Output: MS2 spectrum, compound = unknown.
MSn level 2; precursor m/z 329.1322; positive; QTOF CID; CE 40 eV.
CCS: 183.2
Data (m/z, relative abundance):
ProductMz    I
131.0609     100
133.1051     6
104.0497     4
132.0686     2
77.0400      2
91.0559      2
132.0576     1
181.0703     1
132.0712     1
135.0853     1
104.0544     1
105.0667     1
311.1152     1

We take [M+H]+, so the intact neutral weighs 329.1322 - 1.0073 = 328.1249 Da.
60 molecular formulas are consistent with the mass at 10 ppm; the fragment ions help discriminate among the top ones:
C18H20N2O2S +1.1 ppm, 99%
C15H21FN2O3S -2.3 ppm, 99%
C11H17FN8OS +5.8 ppm, 98%
Result: C18H20N2O2S (+1.1 ppm, RDBE 10). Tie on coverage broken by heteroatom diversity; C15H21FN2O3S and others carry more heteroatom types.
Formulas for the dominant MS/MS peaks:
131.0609 C8H7N2+, loss of C10H14O2S
104.0497 C7H6N+, loss of C11H15NO2S
Fragment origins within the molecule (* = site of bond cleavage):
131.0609 *N(CC#N)c1ccccc1
104.0497 *CN(*)c1ccccc1
Conclusion: 4-tert-butyl-N-(cyanomethyl)-N-phenylbenzene-1-sulfonamide, C18H20N2O2S, CC(C)(C)c1ccc(S(=O)(=O)N(CC#N)c2ccccc2)cc1.
